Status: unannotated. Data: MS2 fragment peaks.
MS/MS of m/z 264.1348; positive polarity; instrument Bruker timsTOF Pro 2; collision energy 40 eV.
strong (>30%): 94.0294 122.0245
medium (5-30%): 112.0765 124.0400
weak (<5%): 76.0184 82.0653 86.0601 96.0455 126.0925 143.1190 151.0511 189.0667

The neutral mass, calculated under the [M+H]+ assumption, is 264.1348 - 1.0073 = 263.1275 Da.
11 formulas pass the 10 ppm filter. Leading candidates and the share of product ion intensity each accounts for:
C13H17N3O3 +2.0 ppm, 100%
C10H18FN3O4 -2.3 ppm, 9%
C8H18ClN7O +5.3 ppm, 51%
C7H18N7O2P +5.9 ppm, 62%
Fragment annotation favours C13H17N3O3, with a +2.0 ppm error and RDBE of 7.
MS2 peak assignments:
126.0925 C7H12NO+, loss of C6H6N2O2
124.0400 C6H6NO2+, loss of C7H12N2O
122.0245 C6H4NO2+, loss of C7H14N2O
112.0765 C6H10NO+, loss of C7H8N2O2
94.0294 C5H4NO+, loss of C8H14N2O2
Candidate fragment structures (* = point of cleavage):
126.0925 *CC1OCCN(C)C1C*
124.0400 *C(=O)c1cncc(O)c1
122.0245 *C(=O)c1cncc(O)c1
94.0294 *c1cncc(O)c1
These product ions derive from CN1CCOC2CN(C(=O)c3cncc(O)c3)CC21, molecular formula C13H17N3O3.
Closely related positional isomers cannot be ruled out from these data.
